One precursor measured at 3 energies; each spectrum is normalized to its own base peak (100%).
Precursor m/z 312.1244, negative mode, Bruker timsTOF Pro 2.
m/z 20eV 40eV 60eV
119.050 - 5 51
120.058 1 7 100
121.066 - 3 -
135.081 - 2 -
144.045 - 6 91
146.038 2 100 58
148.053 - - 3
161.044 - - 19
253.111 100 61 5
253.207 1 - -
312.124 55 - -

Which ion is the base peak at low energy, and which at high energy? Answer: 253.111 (C16H15NO2-) and 120.058 (C8H8O-), respectively.
Question: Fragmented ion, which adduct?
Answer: [M-H]-
Question: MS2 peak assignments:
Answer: 253.111 C16H15NO2-; 146.038 C9H6O2-; 144.045 C9H6NO-; 120.058 C8H8O-; 119.050 C8H7O-
Question: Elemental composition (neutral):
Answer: C18H19NO4
Question: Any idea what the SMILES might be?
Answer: COc1ccc(C)cc1CC(=O)NCc1ccc(C(=O)O)cc1
Question: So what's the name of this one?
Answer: 4-{[2-(2-methoxy-5-methylphenyl)acetamido]methyl}benzoic acid
